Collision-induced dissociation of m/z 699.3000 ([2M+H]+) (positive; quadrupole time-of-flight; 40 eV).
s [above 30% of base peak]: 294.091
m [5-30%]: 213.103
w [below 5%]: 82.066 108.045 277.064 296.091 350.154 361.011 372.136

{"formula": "C17H23N3O3S", "fragments": "213.103 C13H13N2O+; 82.066 C5H8N+", "smiles": "Cc1ccc(NC(=O)c2[nH]ccc2C)cc1S(=O)(=O)NC(C)(C)C"}
